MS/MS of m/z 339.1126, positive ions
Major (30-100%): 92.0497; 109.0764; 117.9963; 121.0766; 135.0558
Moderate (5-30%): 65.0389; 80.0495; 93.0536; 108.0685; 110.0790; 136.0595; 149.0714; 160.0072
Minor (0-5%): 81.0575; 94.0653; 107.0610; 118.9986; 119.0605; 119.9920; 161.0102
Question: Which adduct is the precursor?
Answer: [M+H]+
Question: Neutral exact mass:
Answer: 338.1049
Question: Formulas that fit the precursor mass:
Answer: C9H21F2N2O7P (-0.4 ppm), C14H18N4O4S (+1.3 ppm), C13H20ClF5O2 (-5.5 ppm), C18H10N8 (+7.3 ppm), C11H22N4O4S2 (-8.6 ppm); 81 CHNOPSFCl formulas within 10 ppm
Question: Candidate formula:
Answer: C14H18N4O4S
Question: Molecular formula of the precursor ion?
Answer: C14H19N4O4S+
Question: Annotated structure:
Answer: Cc1cccc(NC(=O)CN(C)S(=O)(=O)c2c(C)noc2C)n1
Question: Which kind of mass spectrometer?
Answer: Bruker timsTOF Pro 2
Question: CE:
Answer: 60 eV
Question: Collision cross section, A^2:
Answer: 176.2
